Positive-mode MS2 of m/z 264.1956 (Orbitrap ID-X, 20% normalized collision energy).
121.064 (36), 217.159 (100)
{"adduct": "[M+H]+", "neutral_mass": "263.1885", "formula": "C16H25NO2", "fragments": "217.159 C15H21O+, 121.064 C8H9O+", "rdbe": "5", "class": "Benzenoids / Phenol ethers", "smiles": "NCCC(O)c1cccc(OCC2CCCCC2)c1", "name": "Emixustat"}
